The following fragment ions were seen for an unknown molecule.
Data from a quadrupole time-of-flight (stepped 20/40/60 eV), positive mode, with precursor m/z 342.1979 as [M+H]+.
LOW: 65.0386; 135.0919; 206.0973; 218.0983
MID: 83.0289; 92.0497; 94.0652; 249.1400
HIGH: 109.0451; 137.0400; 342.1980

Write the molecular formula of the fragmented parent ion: C20H25FN3O+
Fragment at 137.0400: C8H6FO+
So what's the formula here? C20H24FN3O
Rings/DBs: 10
Present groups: amide, tertiary amine, benzene ring, pyridine, pyrrolidine, aryl fluoride
SMILES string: Cc1cc(F)ccc1C(=O)N1CCC(CN(C)Cc2cccnc2)C1
Name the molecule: {[1-(4-fluoro-2-methylbenzoyl)pyrrolidin-3-yl]methyl}(methyl)[(pyridin-3-yl)methyl]amine
